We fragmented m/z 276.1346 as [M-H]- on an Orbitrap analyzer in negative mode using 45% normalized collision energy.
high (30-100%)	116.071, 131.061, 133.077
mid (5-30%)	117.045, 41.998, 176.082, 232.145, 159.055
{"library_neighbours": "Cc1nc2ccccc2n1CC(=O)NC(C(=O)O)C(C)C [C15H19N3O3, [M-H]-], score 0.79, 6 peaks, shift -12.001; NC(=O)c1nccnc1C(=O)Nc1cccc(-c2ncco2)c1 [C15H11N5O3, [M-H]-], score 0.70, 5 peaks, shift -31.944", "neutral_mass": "277.1426", "formula": "C14H19N3O3", "fragments": "232.145 C13H18N3O-, 176.082 C9H10N3O-, 159.055 C9H7N2O-, 133.077 C8H9N2-, 131.061 C8H7N2-, 117.045 C7H5N2-, 116.071 C5H10NO2-, 41.998 CNO-", "neutral_losses": "CO2 (carbon dioxide) to 232.145", "diagnostic_ions": "41.998 = cyanate", "smiles": "O=C(O)CCCCNC(=O)C1CCc2ncncc2C1"}
